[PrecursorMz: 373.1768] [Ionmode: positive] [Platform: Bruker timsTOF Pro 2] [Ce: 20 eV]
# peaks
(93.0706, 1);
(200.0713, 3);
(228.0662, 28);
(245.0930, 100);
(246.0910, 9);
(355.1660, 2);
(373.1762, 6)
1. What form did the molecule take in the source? [M+H]+
2. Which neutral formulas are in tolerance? C13H21F5N6O (-0.5 ppm), C20H24N2O5 (+2.7 ppm), C15H25ClN6O3 (+5.0 ppm), C16H25F5N2S (+9.8 ppm); 78 CHNOPSFCl formulas within 10 ppm
3. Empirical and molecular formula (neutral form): C20H24N2O5
4. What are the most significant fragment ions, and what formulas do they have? 245.0930 C13H13N2O3+, 228.0662 C13H10NO3+
5. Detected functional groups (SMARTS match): amide, alcohol, methoxy, benzene ring, pyridine
6. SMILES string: c1(Oc2cccc(OC)c2)ccc(C(=O)NC2(CCO)CCOCC2)nc1
7. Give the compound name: N-[4-(2-hydroxyethyl)oxan-4-yl]-5-(3-methoxyphenoxy)pyridine-2-carboxamide
